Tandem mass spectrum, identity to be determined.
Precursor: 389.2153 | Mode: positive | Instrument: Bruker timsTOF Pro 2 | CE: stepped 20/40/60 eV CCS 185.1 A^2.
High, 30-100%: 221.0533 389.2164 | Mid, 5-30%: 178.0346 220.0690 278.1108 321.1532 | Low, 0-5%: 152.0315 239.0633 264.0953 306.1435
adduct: [M+H]+
formula: C21H26F2N4O
smiles: Cc1cc(C(=O)N2CCCN(C3CCCC3)CC2)nn1-c1ccc(F)cc1F
